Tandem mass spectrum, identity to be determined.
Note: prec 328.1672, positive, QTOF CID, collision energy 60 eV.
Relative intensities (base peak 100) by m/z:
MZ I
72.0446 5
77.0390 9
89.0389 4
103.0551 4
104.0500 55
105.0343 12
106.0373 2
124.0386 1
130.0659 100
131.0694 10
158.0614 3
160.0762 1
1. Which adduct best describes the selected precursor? [M+H]+
2. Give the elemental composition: C18H21N3O3
3. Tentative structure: Cc1nc(-c2ccccc2)oc1C(=O)N1CCC(C(=O)N(C)C)C1
